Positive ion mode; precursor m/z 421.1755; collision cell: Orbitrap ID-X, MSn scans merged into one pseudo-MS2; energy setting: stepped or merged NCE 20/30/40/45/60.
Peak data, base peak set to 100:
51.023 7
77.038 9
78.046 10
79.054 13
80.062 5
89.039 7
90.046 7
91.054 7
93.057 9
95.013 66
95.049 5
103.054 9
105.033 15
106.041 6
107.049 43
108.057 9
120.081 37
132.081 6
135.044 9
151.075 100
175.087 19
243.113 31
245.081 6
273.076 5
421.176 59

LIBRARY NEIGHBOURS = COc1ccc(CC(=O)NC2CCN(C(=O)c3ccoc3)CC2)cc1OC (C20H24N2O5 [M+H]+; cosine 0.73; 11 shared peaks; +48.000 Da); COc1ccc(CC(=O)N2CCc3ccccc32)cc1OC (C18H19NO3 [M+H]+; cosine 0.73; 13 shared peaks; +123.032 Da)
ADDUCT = [M+H]+
FORMULA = C24H24N2O5
SMILES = COc1ccc(CC(=O)Nc2ccc3c(c2)CN(C(=O)c2ccco2)CC3)cc1OC
